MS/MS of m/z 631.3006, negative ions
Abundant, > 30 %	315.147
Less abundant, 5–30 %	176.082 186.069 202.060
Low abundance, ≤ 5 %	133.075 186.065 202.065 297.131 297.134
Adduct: [2M-H]-
Neutral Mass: 316.1535
Formula: C16H20N4O3
Fragments: 315.147 C16H19N4O3-, 186.069 C10H8N3O-, 176.082 C9H10N3O-
Rdbe: 9
Smiles: Cc1nc2cc(=O)[nH]n2c(C)c1CC(=O)N1CCC2CC2(O)C1
Instrument: Bruker timsTOF Pro 2
Collision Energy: 40 eV
Ccs: 241.8
